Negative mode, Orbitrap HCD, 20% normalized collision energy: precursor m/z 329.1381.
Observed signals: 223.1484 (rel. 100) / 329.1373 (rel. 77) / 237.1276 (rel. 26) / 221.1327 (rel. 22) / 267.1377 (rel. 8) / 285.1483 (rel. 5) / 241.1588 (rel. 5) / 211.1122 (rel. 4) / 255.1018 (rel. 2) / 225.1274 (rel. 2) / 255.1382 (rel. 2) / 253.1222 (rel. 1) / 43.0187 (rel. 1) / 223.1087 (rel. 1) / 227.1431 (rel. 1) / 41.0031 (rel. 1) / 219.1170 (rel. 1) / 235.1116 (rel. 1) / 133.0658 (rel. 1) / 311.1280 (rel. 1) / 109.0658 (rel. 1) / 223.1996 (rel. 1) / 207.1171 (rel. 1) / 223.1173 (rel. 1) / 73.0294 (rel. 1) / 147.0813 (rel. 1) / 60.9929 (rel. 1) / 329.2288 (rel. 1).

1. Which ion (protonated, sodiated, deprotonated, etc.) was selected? [M-H]-
2. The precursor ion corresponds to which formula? C19H21O5-
3. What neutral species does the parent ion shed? CO2 (carbon dioxide) to 285.1483
4. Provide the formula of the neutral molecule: C19H22O5
5. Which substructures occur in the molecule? carboxylic acid, lactone, alcohol
6. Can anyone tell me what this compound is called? Gibberellin A7
7. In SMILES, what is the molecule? C=C1CC23CC1CCC2C12C=CC(O)C(C)(C(=O)O1)C2C3C(=O)O
